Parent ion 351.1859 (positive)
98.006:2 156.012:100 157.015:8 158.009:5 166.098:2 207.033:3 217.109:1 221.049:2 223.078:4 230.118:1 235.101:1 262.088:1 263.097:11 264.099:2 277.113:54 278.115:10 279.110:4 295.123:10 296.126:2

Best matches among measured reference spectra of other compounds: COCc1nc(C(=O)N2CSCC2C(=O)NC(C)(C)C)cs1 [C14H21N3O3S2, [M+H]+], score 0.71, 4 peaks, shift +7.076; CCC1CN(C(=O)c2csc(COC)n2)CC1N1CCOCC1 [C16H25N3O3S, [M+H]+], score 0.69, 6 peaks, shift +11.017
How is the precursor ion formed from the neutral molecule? [M+H]+
Monoisotopic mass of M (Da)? 350.1776
Based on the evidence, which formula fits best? C17H26N4O2S
Putative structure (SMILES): c1(NC(=O)c2csc(COC)n2)cc(C(C)(C)C)nn1C(C)(C)C
Instrument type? Bruker timsTOF Pro 2
Energy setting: 40 eV
CCS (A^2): 190.8
